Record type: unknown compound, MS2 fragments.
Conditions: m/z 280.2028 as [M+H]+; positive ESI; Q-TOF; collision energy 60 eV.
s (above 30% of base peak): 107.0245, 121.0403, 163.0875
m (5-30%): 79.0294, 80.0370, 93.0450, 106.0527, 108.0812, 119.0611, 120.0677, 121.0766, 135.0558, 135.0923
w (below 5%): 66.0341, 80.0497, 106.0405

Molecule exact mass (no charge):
279.1947
Parent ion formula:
C15H26N3O2+
Top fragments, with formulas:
163.0875 C9H11N2O+; 121.0766 C7H9N2+; 121.0403 C6H5N2O+; 107.0245 C5H3N2O+; 80.0370 C4H4N2+
Can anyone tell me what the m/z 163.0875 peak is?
C9H11N2O+
What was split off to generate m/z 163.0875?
C6H15NO
What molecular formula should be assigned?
C15H25N3O2
In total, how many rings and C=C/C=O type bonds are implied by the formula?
5
Detected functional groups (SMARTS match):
amide; alcohol; imidazole
Write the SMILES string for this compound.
CC1CCc2nc(C(=O)NC(CCO)C(C)C)cn2C1
Identity:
N-(1-hydroxy-4-methylpentan-3-yl)-6-methyl-5H,6H,7H,8H-imidazo[1,2-a]pyridine-2-carboxamide
